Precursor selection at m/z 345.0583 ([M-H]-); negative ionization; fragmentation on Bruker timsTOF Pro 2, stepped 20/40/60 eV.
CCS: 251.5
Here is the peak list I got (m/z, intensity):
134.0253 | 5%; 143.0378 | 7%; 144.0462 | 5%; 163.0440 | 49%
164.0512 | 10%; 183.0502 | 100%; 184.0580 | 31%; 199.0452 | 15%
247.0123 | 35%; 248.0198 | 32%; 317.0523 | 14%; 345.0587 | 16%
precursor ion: C11H11F2N6O3S-
fragments: 248.0198 C9H8F2NO3S-, 184.0580 C9H8F2NO-
formula: C11H12F2N6O3S
smiles: Cn1nnc(NS(=O)(=O)c2ccc(NC(=O)C(C)(F)F)cc2)n1
